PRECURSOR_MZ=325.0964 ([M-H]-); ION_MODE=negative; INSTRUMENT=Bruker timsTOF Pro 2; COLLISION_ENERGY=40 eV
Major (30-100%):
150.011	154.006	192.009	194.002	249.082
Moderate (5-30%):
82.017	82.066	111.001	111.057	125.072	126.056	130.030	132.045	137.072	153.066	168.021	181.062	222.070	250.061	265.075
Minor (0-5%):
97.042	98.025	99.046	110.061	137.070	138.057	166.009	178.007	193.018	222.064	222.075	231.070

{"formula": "C15H19ClN2O4", "groups": "ester; amide; methoxy; benzene ring; aryl chloride", "smiles": "CCC(C)(NC(=O)CNC(=O)c1cccc(Cl)c1)C(=O)OC", "name": "methyl 2-{2-[(3-chlorophenyl)formamido]acetamido}-2-methylbutanoate"}
